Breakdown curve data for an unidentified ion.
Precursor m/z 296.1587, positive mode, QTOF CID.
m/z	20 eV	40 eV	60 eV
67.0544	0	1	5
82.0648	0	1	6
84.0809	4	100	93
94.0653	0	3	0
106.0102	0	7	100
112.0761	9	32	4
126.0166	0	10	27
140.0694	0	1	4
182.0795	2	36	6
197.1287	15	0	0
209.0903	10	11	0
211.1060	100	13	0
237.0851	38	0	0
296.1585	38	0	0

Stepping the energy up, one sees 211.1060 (C8H14F3N2O+) lose its lead to 106.0102 (C3H2F2NO+).
- Precursor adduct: [M+H]+
- what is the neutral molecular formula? C12H20F3N3O2
- Connectivity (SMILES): CC(C)NC(=O)N1CCCC(C(=O)NCC(F)(F)F)C1
